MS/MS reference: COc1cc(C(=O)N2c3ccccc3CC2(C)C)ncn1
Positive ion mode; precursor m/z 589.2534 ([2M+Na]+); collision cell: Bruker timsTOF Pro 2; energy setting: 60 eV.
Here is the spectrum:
+++ (above 30% of base peak): 306.1221 [C16H17N3NaO2+]
++ (5-30%): 266.1287 [C16H16N3O+]
+ (below 5%): 226.0965 [C13H12N3O+]
Ion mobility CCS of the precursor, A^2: 249.1
